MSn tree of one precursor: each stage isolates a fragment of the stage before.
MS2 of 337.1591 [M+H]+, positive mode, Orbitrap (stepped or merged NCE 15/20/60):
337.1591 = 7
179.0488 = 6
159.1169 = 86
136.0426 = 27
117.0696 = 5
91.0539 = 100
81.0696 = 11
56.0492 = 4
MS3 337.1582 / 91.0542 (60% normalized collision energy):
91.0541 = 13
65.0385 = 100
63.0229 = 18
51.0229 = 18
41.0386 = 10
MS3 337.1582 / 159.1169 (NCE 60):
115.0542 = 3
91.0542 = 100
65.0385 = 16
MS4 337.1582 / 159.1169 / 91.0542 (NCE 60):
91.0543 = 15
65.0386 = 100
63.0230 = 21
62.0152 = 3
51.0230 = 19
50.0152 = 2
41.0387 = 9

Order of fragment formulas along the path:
C17H25N2O3S+, minus C10H18N2O3S gives C7H7+
C17H25N2O3S+, minus C5H10N2O3S gives C12H15+, minus C5H8 gives C7H7+
Q: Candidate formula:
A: C17H24N2O3S
Q: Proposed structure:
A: O=C(NC(c1ccccc1)C1CCCC1)N1CCS(=O)(=O)CC1
